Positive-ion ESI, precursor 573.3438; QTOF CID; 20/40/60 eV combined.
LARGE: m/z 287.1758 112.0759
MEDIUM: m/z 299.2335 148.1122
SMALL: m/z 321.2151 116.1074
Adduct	[2M+H]+
Formula	C17H22N2O2
Precursor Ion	C34H45N4O4+
Smiles	CN1C(=O)CCCC1C(=O)N1CCCc2ccccc2C1
Name	1-methyl-6-(2,3,4,5-tetrahydro-1H-2-benzazepine-2-carbonyl)piperidin-2-one
